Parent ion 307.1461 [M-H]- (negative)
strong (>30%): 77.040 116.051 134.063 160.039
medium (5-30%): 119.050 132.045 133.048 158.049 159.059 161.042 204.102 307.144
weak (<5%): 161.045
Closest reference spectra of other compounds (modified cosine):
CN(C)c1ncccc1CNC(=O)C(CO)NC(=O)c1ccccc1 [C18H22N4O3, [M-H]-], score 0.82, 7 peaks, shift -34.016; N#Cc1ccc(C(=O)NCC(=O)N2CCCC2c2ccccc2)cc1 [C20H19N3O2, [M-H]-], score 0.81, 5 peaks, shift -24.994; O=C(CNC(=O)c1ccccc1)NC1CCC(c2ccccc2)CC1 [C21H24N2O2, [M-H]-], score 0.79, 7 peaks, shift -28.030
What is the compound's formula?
C19H20N2O2
What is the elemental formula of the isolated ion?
C19H19N2O2-
Loss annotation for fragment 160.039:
C10H13N
Annotated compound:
N-[cyclopropyl(phenyl)methyl]-2-(phenylformamido)acetamide
Structure, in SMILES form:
O=C(CNC(=O)c1ccccc1)NC(c1ccccc1)C1CC1
Instrument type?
Bruker timsTOF Pro 2
Which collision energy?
40 eV
CCS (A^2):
178.0
